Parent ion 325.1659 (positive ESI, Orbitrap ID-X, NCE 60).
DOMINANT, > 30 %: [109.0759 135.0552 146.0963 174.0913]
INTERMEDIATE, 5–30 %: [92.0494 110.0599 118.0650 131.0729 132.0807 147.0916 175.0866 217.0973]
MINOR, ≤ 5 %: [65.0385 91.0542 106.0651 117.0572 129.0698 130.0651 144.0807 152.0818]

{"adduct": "[M+H]+", "formula": "C18H20N4O2", "smiles": "c1(N2CC(NC(=O)Nc3cccc(C)n3)CC2=O)ccc(C)cc1"}
